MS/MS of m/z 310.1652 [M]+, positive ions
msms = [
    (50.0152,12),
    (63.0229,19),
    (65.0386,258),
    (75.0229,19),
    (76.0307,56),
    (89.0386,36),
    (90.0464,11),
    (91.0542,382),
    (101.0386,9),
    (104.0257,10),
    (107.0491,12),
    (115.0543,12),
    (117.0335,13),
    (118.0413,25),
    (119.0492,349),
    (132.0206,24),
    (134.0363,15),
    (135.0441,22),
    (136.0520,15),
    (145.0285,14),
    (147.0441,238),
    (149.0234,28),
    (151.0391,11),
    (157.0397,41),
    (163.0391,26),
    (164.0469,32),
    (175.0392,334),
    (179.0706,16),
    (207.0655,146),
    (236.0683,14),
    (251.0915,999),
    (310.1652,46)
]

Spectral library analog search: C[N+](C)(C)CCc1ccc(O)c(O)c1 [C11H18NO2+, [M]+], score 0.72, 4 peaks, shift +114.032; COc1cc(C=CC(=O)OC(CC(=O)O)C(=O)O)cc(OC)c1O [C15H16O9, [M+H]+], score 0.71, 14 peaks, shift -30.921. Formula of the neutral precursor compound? C16H24NO5+. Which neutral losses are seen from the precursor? C3H9N (trimethylamine) to 251.0915. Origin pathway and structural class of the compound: Shikimates and Phenylpropanoids / Phenylpropanoids (C6-C3). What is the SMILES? COc1cc(C=CC(=O)OCC[N+](C)(C)C)cc(OC)c1O. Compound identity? sinapine iodide. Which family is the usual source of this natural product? Brassicaceae. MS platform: Orbitrap ID-X, MSn scans merged into one pseudo-MS2. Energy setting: NCE 20/30/40/60 merged.
